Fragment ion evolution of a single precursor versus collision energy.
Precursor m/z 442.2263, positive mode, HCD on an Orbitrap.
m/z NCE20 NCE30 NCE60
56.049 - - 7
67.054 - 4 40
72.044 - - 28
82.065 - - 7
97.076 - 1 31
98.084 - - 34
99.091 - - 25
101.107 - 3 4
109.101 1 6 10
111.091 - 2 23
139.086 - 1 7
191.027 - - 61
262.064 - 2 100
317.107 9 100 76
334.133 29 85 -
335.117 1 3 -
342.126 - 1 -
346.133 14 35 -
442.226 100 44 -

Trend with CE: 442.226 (C23H32N5O2S+) dominant early, 262.064 (C12H12N3O2S+) dominant late.
Adduct: [M+H]+
Fragments: 346.133 C16H20N5O2S+, 334.133 C15H20N5O2S+, 317.107 C15H17N4O2S+, 262.064 C12H12N3O2S+, 191.027 C9H7N2OS+, 111.091 C6H11N2+, 99.091 C5H11N2+, 98.084 C5H10N2+
Formula: C23H31N5O2S
Smiles: c1(-c2cc(C(=O)N3CCN(C)CC3)nn2CC(=O)NCCC2=CCCCC2)cccs1
